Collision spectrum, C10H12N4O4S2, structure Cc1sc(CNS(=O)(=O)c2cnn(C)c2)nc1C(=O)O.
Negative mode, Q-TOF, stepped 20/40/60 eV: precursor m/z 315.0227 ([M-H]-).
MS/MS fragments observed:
m/z;intensidade
77.9649;25
81.0452;15
125.0180;13
126.0260;9
145.0079;27
160.0184;36
271.0327;100
315.0219;4
CCS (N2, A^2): 162.3
